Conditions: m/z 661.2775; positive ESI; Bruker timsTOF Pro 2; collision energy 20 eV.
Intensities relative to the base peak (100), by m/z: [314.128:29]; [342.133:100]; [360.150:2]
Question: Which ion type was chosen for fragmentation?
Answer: [2M+Na]+
Question: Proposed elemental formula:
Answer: C18H17N5O
Question: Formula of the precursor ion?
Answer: C36H34N10NaO2+
Question: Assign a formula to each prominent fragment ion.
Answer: 342.133 C18H17N5NaO+
Question: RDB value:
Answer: 13
Question: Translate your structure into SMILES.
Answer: Cc1ccc2c(c1)CCCN2C(=O)c1ccc(-n2cnnn2)cc1
